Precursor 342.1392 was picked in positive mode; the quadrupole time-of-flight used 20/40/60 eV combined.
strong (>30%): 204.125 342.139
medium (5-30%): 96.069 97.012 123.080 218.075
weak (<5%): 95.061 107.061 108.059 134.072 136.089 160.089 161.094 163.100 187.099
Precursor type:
[M+H]+
What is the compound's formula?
C17H19N5OS
Top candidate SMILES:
Cc1cc(C)nc(-n2nc(C)cc2NC(=O)CCc2cccs2)n1
Name:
N-[1-(4,6-dimethylpyrimidin-2-yl)-3-methyl-1H-pyrazol-5-yl]-3-(thiophen-2-yl)propanamide
